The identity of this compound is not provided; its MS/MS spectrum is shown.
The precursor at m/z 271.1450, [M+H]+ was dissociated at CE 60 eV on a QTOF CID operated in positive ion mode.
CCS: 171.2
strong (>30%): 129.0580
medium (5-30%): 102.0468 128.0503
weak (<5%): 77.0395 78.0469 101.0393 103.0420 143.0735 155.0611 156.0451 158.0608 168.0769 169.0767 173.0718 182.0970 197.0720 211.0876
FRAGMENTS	197.0720 C12H9N2O+; 129.0580 C9H7N+; 128.0503 C9H6N+
FORMULA	C16H18N2O2
GROUPS	amide, benzene ring, pyridine
SMILES	CC1(CNC(=O)c2ccc3ncccc3c2)CCCO1
